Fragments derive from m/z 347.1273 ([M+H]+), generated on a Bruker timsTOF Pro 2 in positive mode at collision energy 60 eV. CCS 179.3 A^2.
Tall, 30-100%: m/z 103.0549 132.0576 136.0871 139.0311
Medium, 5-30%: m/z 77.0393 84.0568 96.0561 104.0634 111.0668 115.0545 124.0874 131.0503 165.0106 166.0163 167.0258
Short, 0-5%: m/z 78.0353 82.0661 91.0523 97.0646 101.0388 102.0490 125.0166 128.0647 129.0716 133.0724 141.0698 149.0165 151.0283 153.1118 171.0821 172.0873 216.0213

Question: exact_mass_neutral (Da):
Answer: 346.1197
Question: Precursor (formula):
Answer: C17H20ClN4O2+
Question: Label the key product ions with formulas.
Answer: 167.0258 C9H8ClO+, 165.0106 C9H6ClO+, 139.0311 C8H8Cl+, 136.0871 C7H10N3+, 131.0503 C9H7O+, 124.0874 C6H10N3+, 103.0549 C8H7+, 84.0568 C3H6N3+
Question: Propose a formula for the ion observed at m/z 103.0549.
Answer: C8H7+
Question: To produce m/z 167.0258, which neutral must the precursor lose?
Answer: C8H12N4O
Question: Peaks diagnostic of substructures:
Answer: 77.0393 = phenyl
Question: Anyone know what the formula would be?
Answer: C17H19ClN4O2
Question: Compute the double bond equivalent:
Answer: 10
Question: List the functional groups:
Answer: amide, benzene ring, aryl chloride
Question: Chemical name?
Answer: 6-chloro-N-[(4-cyclopropyl-5-methyl-4H-1,2,4-triazol-3-yl)methyl]-3,4-dihydro-2H-1-benzopyran-4-carboxamide
Question: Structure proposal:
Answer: Cc1nnc(CNC(=O)C2CCOc3ccc(Cl)cc32)n1C1CC1
